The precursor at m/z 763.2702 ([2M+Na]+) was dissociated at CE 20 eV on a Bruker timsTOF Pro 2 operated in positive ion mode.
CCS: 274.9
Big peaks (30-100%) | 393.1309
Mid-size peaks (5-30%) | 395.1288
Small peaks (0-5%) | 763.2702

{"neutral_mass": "370.1408", "formula": "C16H23ClN4O4"}
